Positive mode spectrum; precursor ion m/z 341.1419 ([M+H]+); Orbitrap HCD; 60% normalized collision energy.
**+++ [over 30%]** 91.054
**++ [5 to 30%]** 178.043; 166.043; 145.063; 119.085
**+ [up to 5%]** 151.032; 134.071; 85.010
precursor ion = C18H21N4OS+
diagnostic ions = 91.054 = benzyl/tropylium
formula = C18H20N4OS
groups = amide; benzene ring; pyrazole; thiazole
smiles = CCC(C(=O)NCCc1csc(-n2cccn2)n1)c1ccccc1
